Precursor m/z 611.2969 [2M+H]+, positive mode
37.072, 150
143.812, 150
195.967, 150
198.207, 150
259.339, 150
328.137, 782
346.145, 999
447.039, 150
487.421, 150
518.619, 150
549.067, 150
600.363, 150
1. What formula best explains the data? C17H23NO2S
2. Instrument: Bruker timsTOF Pro 2
3. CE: 20 eV
4. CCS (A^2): 237.2
